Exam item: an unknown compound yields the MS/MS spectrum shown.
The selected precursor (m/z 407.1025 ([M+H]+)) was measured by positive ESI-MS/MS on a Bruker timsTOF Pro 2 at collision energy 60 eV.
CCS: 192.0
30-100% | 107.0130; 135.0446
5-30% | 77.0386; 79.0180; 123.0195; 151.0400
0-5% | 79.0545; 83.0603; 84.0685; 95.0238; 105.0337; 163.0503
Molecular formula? C17H18N4O6S
SMILES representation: O=C(c1ccc(=O)[nH]n1)N1CCN(S(=O)(=O)c2ccc3c(c2)OCCO3)CC1
